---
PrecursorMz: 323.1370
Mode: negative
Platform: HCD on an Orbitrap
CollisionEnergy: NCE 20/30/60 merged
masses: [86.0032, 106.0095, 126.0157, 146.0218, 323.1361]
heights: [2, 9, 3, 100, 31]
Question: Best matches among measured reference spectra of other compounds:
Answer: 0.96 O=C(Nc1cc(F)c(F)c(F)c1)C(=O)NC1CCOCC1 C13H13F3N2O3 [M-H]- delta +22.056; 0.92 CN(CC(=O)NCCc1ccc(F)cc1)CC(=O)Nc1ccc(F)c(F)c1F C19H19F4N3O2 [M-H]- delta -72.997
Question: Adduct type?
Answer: [M-H]-
Question: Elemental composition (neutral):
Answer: C17H19F3N2O
Question: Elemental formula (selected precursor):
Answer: C17H18F3N2O-
Question: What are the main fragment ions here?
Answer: 146.0218 C6H3F3N-, 106.0095 C6HFN-
Question: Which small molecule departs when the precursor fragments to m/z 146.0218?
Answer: C11H15NO
Question: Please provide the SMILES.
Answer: C12CC3CC(C1)CC(NC(=O)Nc1ccc(F)c(F)c1F)(C3)C2
